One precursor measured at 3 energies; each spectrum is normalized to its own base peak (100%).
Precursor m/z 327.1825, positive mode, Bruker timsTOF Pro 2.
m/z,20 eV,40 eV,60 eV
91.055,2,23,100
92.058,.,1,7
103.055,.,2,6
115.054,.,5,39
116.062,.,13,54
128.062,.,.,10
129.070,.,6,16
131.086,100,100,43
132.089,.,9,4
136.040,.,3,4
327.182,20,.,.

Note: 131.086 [C10H11+] is the top peak at low CE, replaced by 91.055 [C7H7+] once the energy is high.
Adduct:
[M+H]+
Peak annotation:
131.086 C10H11+; 129.070 C10H9+; 128.062 C10H8+; 116.062 C9H8+; 115.054 C9H7+; 91.055 C7H7+
Formula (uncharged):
C18H22N4O2
Give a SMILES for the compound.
O=C(O)C1CC(NCc2ccc(C3CC3)cc2)C(n2ccnn2)C1
